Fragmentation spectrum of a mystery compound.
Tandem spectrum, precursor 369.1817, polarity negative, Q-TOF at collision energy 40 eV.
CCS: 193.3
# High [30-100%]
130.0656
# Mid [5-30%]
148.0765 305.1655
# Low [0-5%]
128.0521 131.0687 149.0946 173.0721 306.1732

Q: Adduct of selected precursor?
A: [M+HCOO]-
Q: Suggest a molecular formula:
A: C20H24N2O2
Q: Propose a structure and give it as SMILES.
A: c1c(C)cc(C)cc1CCNC(=O)NC1c2ccccc2CC1O
Q: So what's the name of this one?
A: 1-[2-(3,5-dimethylphenyl)ethyl]-3-[(1R,2S)-2-hydroxy-2,3-dihydro-1H-inden-1-yl]urea
